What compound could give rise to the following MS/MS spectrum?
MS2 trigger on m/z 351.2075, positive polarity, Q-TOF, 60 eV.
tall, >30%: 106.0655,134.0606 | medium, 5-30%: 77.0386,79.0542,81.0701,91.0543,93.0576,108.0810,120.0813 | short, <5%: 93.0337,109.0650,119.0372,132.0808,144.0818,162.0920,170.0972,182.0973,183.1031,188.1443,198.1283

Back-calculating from [M+H]+, 351.2075 - 1.0073 yields a neutral mass of 350.2002 Da.
The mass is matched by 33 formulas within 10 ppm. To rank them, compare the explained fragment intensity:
C19H27FN2O3 -1.0 ppm, 99%
C22H26N2O2 +2.3 ppm, 99%
C15H23FN8O +6.7 ppm, 99%
C17H27ClN6 +4.7 ppm, 97%
C19H30N2O2S -7.4 ppm, 97%
Candidates C22H26N2O2 and C19H27FN2O3 explain the spectrum equally; C22H26N2O2 is correct (+2.3 ppm, RDBE 11).
Annotated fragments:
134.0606 C8H8NO+, loss of C14H19NO
108.0810 C7H10N+, loss of C15H17NO2
106.0655 C7H8N+, loss of C15H19NO2
93.0576 C6H7N+, loss of C16H20NO2
81.0701 C6H9+, loss of C16H18N2O2
79.0542 C6H7+, loss of C16H20N2O2
77.0386 C6H5+, loss of C16H22N2O2; phenyl
Fragment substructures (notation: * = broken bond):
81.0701 *C1CCC(*)CC1
Hit: N1,N4-dimethyl-N1,N4-diphenylcyclohexane-1,4-dicarboxamide, C22H26N2O2, CN(C(=O)C1CCC(C(=O)N(C)c2ccccc2)CC1)c1ccccc1
